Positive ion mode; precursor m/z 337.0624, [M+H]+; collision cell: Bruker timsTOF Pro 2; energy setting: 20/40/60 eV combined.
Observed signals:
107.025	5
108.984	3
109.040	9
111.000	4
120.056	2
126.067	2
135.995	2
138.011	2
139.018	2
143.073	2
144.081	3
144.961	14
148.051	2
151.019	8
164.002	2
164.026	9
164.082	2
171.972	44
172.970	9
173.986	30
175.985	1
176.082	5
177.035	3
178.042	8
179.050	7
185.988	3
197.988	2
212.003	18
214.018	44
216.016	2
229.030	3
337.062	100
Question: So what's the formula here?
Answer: C15H14Cl2N4O
Question: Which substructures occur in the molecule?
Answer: amide; aniline nitrogen; benzene ring; pyrrolidine; aryl chloride
Question: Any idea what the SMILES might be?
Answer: O=C(NC1CCN(c2ccc(Cl)cc2Cl)C1)c1ccnnc1
